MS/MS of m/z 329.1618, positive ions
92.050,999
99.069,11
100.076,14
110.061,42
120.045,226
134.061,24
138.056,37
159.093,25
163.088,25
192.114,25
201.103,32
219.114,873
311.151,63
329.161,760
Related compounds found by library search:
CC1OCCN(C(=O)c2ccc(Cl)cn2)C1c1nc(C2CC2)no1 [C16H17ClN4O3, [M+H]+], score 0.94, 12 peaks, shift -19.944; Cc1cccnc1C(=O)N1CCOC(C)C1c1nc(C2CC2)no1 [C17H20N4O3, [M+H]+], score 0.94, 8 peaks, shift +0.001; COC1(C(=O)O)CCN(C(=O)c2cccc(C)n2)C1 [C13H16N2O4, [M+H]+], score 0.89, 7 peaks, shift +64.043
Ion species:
[M+H]+
Neutral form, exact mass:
328.1535
Deduce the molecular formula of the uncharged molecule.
C17H20N4O3
Formula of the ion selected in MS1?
C17H21N4O3+
Detected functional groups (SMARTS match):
amide, pyridine, morpholine
Translate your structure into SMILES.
C1COC(C)C(c2nc(C3CC3)no2)N1C(=O)c1cccc(C)n1
Which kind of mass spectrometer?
Bruker timsTOF Pro 2
Collision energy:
20/40/60 eV combined
CCS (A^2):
175.9
